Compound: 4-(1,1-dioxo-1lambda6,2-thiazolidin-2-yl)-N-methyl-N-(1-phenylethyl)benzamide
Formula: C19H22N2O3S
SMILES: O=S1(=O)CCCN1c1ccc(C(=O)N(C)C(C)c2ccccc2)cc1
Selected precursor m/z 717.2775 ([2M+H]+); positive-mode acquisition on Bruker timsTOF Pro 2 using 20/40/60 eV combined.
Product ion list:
255.080 100
224.038 8
198.058 2
106.069 5
105.071 19
CCS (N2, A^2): 262.6
